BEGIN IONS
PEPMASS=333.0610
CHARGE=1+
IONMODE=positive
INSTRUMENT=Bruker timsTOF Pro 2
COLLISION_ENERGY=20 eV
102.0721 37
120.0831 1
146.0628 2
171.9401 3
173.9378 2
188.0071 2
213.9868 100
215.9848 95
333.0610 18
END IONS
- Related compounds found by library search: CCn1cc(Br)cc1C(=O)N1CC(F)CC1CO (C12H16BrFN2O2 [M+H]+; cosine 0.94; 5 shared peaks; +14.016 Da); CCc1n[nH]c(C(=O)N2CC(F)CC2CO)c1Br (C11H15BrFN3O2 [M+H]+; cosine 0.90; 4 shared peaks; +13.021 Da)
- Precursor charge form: [M+H]+
- So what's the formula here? C13H18BrFN2O2
- Output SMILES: CC(C)n1cc(Br)cc1C(=O)N1CC(F)CC1CO
